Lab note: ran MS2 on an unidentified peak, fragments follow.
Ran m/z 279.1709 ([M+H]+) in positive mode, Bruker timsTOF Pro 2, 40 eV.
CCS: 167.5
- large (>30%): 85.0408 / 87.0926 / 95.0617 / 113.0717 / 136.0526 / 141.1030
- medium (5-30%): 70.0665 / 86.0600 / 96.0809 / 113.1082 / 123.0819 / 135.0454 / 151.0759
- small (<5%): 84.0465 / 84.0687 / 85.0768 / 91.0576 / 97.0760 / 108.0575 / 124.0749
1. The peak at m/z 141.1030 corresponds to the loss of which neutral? C8H10O2
2. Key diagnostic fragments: 70.0665 = pyrrolinium (proline/pyrrolidine immonium)
3. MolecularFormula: C15H22N2O3
4. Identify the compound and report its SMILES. COc1cc(C)ccc1OCCC(=O)N1CCC(N)C1
